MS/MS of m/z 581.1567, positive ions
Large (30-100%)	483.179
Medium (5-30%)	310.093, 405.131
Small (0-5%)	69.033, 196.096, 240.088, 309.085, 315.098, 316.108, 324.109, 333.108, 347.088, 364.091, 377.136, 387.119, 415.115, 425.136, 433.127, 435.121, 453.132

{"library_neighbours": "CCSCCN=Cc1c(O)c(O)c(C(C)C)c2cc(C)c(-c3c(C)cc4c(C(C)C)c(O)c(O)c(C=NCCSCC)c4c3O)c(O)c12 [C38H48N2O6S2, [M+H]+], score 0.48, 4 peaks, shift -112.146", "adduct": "[M+H]+", "candidate_formulas": "C20H33ClF3N4O6PS (-0.8 ppm), C24H32Cl2F2N4O4S (+0.8 ppm), C23H31Cl2FN4O8 (-1.5 ppm), C23H26FN6O9P (+2.0 ppm); 415 CHNOPSFCl formulas within 5 ppm", "formula": "C23H26FN6O9P", "class": "Benzene and substituted derivatives / Aniline and substituted anilines", "groups": "lactam; methoxy; aniline nitrogen; phosphate; benzene ring; pyridine; pyrimidine", "name": "Fostamatinib", "smiles": "COc1cc(Nc2ncc(F)c(Nc3ccc4c(n3)N(COP(=O)(O)O)C(=O)C(C)(C)O4)n2)cc(OC)c1OC", "instrument": "Orbitrap ID-X", "collision_energy": "merged NCE 15/20/60"}
